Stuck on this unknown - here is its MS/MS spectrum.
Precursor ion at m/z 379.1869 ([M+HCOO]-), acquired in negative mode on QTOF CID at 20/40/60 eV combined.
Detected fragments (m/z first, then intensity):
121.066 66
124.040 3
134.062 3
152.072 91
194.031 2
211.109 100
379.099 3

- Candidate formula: C18H26N2O4
- Tentative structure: Cc1cccc(C)c1OCCC(=O)N1CCCC(O)(CC(N)=O)C1
